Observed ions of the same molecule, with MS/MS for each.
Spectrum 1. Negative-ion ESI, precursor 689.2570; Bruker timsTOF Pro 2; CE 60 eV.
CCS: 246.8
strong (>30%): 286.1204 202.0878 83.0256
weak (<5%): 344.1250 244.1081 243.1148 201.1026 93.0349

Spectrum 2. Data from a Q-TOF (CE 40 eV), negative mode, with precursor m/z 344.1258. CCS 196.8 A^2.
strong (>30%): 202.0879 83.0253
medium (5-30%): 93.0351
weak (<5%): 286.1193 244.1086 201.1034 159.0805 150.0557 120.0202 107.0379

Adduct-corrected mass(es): 345.1321 from 689.2570 as [2M-H]-; 345.1331 from 344.1258 as [M-H]-.
formula: C17H19N3O5
fragments: from the [M-H]- precursor, 202.0879 C12H12NO2-; 93.0351 C6H5O-; 83.0253 C3H3N2O-
smiles: Cc1nc(C2(NC(=O)c3ccc(OCC(=O)O)cc3)CCCC2)no1
